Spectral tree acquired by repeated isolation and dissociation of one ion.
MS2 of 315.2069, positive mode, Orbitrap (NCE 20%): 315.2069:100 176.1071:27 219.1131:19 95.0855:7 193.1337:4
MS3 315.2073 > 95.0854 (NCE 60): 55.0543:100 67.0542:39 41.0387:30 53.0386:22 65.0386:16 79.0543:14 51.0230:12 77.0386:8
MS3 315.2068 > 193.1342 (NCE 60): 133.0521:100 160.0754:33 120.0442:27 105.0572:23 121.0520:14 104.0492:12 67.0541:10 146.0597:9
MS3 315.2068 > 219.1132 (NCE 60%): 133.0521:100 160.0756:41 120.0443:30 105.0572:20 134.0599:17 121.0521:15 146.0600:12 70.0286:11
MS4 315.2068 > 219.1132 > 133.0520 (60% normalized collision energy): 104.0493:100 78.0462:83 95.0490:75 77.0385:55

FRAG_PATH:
C19H27N2O2+ -(C12H16N2O2)-> C7H11+
C19H27N2O2+ -(C8H10O)-> C11H17N2O+
C19H27N2O2+ -(C7H12)-> C12H15N2O2+ -(C4H8NO)-> C8H7NO+
Adduct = [M+H]+
Formula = C19H26N2O2
Smiles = C1(C(C(=O)NC2CCN(c3ccccc3OC)C2)C2CC2)CC1
